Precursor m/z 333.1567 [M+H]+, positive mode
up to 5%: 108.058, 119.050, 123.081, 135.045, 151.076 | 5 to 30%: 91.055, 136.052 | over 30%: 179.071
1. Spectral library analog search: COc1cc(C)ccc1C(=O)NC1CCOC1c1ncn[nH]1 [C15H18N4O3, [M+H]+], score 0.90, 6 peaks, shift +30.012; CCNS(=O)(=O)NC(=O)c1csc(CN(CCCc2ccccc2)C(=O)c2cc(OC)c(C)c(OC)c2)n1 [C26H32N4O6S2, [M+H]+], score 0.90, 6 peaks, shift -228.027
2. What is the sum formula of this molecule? C16H20N4O4
3. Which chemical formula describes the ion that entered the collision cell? C16H21N4O4+
4. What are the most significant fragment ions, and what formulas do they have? 179.071 C10H11O3+; 136.052 C6H6N3O+; 123.081 C8H11O+; 108.058 C5H6N3+; 91.055 C7H7+
5. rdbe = 9
6. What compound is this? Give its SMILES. C1COC(c2ncn[nH]2)C1NC(=O)c1ccc(OC)c(OC)c1C
7. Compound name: 3,4-dimethoxy-2-methyl-N-[(2R,3S)-2-(1H-1,2,4-triazol-5-yl)oxolan-3-yl]benzamide
8. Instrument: Bruker timsTOF Pro 2
9. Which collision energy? 40 eV
10. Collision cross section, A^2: 179.8
